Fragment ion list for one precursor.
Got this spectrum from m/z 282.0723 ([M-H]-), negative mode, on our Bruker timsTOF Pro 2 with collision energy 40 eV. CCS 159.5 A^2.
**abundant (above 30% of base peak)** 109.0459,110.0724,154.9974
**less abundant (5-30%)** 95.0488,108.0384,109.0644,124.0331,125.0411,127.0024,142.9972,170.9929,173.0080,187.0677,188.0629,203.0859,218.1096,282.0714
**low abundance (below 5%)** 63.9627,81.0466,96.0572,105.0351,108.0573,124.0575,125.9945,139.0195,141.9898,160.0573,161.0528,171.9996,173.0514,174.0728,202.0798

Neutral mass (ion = [M-H]-): 282.0723 + 1.0073 = 283.0796 Da.
31 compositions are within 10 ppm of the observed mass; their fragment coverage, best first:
C12H14FN3O2S +1.8 ppm, 99%
C9H15F2N3O3S -2.3 ppm, 93%
C7H15ClFN7S +4.8 ppm, 85%
The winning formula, C12H14FN3O2S, shows a +1.8 ppm deviation and RDBE 7.
Subformula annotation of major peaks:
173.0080 C7H6FO2S-, loss of C5H7N3
154.9974 C7H4FOS-, loss of C5H9N3O
127.0024 C6H4FS-, loss of C6H9N3O2
110.0724 C5H8N3-, loss of C7H5FO2S
109.0459 C7H6F-, loss of C5H7N3O2S
The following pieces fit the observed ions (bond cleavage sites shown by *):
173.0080 *S(=O)(=O)c1cc(F)ccc1C
110.0724 *Nc1cc(C)nn1C
109.0459 *c1cc(F)ccc1C
The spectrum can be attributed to N-(1,3-dimethyl-1H-pyrazol-5-yl)-5-fluoro-2-methylbenzene-1-sulfonamide, C12H14FN3O2S, n1c(C)cc(NS(=O)(=O)c2cc(F)ccc2C)n1C.
